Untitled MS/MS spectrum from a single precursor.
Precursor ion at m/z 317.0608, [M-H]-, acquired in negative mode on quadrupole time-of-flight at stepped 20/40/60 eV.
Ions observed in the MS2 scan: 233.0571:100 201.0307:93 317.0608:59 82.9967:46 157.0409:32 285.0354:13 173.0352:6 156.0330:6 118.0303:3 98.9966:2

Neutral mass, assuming [M-H]-: 317.0608 + 1.0073 = 318.0681 Da.
Taking C15H14N2O4S from the 77 candidates at 10 ppm (+2.0 ppm error, RDBE 10).
Top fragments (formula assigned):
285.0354 C14H9N2O3S-, loss of methanol (CH4O)
233.0571 C11H9N2O4-, loss of C4H4S
201.0307 C10H5N2O3-, loss of C5H8OS
173.0352 C9H5N2O2-, loss of C6H8O2S
157.0409 C9H5N2O-, loss of C6H8O3S
118.0303 C7H4NO-, loss of C8H9NO3S
82.9967 C4H3S-, loss of C11H10N2O4
Interpreted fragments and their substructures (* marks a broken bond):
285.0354 *C(=O)CNC(=O)c1cccc(NC(=O)c2cccs2)c1
233.0571 *C(=O)Nc1cccc(C(=O)NCC(=O)OC)c1
201.0307 *C(=O)CNC(=O)c1cccc(NC(*)=O)c1
82.9967 *c1cccs1
Our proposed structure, COC(=O)CNC(=O)c1cccc(NC(=O)c2cccs2)c1, matches the formula C15H14N2O4S.
